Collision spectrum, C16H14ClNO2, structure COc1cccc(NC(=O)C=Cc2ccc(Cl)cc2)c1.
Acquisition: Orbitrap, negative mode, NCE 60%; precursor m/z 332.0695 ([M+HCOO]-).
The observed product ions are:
Peak m/z | 41.998 | 44.998 | 107.037 | 122.061 | 134.024 | 135.000 | 146.024 | 159.032 | 160.040 | 227.026 | 235.063 | 270.032
Abund | 28 | 100 | 24 | 21 | 60 | 3 | 8 | 6 | 10 | 4 | 7 | 82
annotation | CNO- | - | C6H5NO- | C7H8NO- | C7H4NO2- | C8H4Cl- | - | C9H5NO2- | C9H6NO2- | - | C15H9NO2- | C15H9ClNO2-
